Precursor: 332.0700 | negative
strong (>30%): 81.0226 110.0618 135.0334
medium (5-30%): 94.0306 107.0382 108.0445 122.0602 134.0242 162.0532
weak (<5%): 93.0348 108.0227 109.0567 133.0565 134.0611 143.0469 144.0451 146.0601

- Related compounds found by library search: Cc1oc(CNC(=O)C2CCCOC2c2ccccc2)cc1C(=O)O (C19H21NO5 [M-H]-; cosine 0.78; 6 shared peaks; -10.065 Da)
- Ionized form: [M-H]-
- Formulas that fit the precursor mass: C17H16ClNO4 (+1.5 ppm), C15H12FN3O5 (+3.5 ppm), C7H15Cl2F2N9 (-6.8 ppm), C10H21ClNO7P (+8.6 ppm); 78 CHNOPSFCl formulas within 10 ppm
- Formula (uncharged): C17H16ClNO4
- Degree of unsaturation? 10
- Compound: 5-({[2-(3-chlorophenyl)cyclopropyl]formamido}methyl)-2-methylfuran-3-carboxylic acid
- SMILES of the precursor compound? Cc1oc(CNC(=O)C2CC2c2cccc(Cl)c2)cc1C(=O)O
- Instrument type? Bruker timsTOF Pro 2
- Collision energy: 60 eV
- CCS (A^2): 184.6
